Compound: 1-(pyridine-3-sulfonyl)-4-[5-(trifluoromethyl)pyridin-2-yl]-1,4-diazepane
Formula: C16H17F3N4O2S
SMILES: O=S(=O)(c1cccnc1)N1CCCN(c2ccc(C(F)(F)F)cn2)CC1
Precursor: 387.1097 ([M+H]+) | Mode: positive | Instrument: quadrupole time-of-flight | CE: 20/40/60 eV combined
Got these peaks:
strong (>30%): 367.1044 [C16H17F2N4O2S+]
medium (5-30%): 387.1100 [C16H18F3N4O2S+] 170.0654 182.0655 369.1020 [C16H16F3N4OS+] 189.0642 [C8H8F3N2+] 155.0442
weak (<5%): 82.0654 [C5H8N+] 156.0504 175.0480 [C7H6F3N2+] 169.0574 [C8H7F2N2+] 187.0482 [C8H6F3N2+] 177.0634 [C7H8F3N2+] 83.0730 [C5H9N+] 78.0342 [C5H4N+] 203.0796 [C9H10F3N2+]
CCS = 179.7
